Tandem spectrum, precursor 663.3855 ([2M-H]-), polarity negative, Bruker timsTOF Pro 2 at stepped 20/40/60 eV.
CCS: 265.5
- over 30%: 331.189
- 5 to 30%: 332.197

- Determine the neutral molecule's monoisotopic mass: 332.1961
- State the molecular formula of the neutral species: C16H24N6O2
- Can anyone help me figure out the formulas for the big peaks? 331.189 C16H23N6O2-
